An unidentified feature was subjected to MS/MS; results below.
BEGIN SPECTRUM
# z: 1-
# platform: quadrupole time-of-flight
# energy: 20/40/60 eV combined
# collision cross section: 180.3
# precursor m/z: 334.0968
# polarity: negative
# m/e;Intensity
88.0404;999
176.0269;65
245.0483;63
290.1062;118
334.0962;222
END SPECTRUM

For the [M-H]- case the neutral comes to 334.0968 + 1.0073 = 335.1041 Da.
72 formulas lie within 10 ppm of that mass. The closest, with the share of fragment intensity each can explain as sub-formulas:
C16H18ClN3O3 +1.2 ppm, 100%
C15H18N3O4P +1.7 ppm, 100%
C14H14FN5O4 +3.3 ppm, 100%
The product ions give C16H18ClN3O3 and C15H18N3O4P the same support; formula: C16H18ClN3O3 (+1.2 ppm, RDBE 9).
Interpreting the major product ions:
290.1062 C15H17ClN3O-, loss of carbon dioxide (CO2)
245.0483 C13H10ClN2O-, loss of C3H7NO2
176.0269 C10H7ClN-, loss of C6H10N2O3
88.0404 C3H6NO2-, loss of C13H11ClN2O
Assign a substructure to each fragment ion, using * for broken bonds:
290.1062 *CN(C)C(=O)Cc1c(C)nn(-c2ccc(Cl)cc2)c1C
245.0483 *C(=O)Cc1c(C)nn(-c2ccc(Cl)cc2)c1C
88.0404 *N(C)CC(=O)O
These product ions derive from CN(CC(=O)O)C(=O)Cc1c(C)nn(-c2ccc(Cl)cc2)c1C, molecular formula C16H18ClN3O3.
